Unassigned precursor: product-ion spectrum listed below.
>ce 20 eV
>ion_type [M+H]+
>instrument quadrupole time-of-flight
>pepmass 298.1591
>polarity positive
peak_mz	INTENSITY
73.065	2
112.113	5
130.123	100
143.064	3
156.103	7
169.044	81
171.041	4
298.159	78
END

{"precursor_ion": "C14H24N3O2S+", "fragments": "169.044 C7H9N2OS+, 156.103 C8H14NO2+, 130.123 C7H16NO+, 112.113 C7H14N+", "formula": "C14H23N3O2S", "name": "2,2,6-trimethyl-N-[5-(propan-2-yl)-1,3-thiazol-2-yl]morpholine-4-carboxamide", "smiles": "CC1CN(C(=O)Nc2ncc(C(C)C)s2)CC(C)(C)O1"}
